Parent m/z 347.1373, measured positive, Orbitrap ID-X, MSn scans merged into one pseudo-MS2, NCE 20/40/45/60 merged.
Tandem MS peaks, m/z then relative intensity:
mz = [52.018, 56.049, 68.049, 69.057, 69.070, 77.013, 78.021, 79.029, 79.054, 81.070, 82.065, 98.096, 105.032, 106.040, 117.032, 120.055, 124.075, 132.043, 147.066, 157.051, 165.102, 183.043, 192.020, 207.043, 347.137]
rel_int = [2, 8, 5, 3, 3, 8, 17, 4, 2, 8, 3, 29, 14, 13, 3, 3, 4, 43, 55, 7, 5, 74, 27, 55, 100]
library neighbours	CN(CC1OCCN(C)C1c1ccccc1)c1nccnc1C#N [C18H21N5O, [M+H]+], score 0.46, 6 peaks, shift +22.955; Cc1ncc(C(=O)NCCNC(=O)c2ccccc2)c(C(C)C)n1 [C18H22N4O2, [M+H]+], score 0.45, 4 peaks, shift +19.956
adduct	[M+H]+
neutral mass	346.1309
formula	C16H19ClN6O
smiles	C1CC(C)C(N(C)c2nc(Cl)nc3[nH]ccc23)CN1C(=O)CC#N
